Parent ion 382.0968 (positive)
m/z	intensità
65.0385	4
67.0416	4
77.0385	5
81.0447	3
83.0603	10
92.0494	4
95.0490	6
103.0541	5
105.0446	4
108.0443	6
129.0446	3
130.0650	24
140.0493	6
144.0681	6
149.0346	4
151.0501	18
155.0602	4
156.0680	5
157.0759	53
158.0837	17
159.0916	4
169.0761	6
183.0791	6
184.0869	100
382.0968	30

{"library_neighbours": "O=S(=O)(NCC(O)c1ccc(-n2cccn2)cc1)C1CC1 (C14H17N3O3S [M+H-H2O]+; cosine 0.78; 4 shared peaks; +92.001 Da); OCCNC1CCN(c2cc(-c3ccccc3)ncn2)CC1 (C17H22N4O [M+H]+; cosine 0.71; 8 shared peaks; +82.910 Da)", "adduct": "[M+H]+", "formula": "C18H15N5O3S", "fragments": "184.0869 C11H10N3+, 158.0837 C10H10N2+, 157.0759 C10H9N2+", "diagnostic_ions": "77.0385 = phenyl", "smiles": "C1c2cnn(-c3ccccc3)c2CN1S(=O)(=O)c1ccc2[nH]c(=O)[nH]c2c1", "instrument": "Orbitrap ID-X, MSn scans merged into one pseudo-MS2", "collision_energy": "stepped or merged NCE 20/40/45/60"}
